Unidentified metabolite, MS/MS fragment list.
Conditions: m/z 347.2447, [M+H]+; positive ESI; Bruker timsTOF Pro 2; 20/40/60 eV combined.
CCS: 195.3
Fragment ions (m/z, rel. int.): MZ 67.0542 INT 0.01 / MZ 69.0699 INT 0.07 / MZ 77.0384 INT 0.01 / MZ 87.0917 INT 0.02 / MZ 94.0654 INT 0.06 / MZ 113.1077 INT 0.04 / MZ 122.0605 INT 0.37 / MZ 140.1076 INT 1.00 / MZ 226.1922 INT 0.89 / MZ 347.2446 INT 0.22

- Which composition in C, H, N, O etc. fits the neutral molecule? C19H30N4O2
- Any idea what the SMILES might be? Cc1cc(C)c(C(=O)N2CCN(CCNC(=O)C3CCCC3)CC2)[nH]1
- Which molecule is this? N-{2-[4-(3,5-dimethyl-1H-pyrrole-2-carbonyl)piperazin-1-yl]ethyl}cyclopentanecarboxamide
